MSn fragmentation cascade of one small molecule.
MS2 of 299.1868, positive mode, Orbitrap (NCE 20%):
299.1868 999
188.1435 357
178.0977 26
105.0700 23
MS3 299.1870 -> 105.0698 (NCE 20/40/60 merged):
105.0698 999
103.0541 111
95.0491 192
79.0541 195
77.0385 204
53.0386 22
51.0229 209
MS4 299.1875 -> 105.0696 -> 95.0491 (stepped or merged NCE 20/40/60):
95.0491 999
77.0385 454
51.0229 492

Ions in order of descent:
C17H23N4O+ -(C9H14N4O)-> C8H9+
Q: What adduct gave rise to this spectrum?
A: [M+H]+
Q: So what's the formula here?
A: C17H22N4O
Q: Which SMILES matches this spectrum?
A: O=C(NC1CCN(CCc2ccccc2)CC1)c1ccn[nH]1
